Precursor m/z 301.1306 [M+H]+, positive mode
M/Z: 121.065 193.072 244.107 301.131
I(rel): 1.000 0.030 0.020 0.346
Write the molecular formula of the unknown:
C15H16N4O3
Assign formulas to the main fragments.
121.065 C8H9O+
Chemical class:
Organoheterocyclic compounds > Imidazopyrimidines
Please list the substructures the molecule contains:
methoxy, benzene ring, imidazole, pyrimidine
Structure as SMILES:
COc1cccc(Cn2cnc3c2c(=O)n(C)c(=O)n3C)c1
Which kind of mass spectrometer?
Bruker timsTOF Pro 2
CE:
20 eV
CCS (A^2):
170.8
